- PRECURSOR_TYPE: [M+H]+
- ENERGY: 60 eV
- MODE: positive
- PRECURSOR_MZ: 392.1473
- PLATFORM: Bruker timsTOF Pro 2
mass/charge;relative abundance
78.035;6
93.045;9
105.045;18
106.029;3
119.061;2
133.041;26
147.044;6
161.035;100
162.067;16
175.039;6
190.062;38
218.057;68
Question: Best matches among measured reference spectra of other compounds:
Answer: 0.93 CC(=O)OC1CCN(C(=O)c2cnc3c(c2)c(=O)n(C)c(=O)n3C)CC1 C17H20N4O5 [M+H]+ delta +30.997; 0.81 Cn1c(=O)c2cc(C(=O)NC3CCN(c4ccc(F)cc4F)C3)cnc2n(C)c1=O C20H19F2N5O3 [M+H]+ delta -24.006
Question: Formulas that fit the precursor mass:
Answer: C13H27FNO9P (-1.8 ppm), C19H17N7O3 (+1.9 ppm), C16H23F2N3O4S (+5.9 ppm); 117 CHNOPSFCl formulas within 10 ppm
Question: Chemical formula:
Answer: C19H17N7O3
Question: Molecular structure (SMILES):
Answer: Cn1cnc(-c2cccc(NC(=O)c3cnc4c(c3)c(=O)n(C)c(=O)n4C)c2)n1
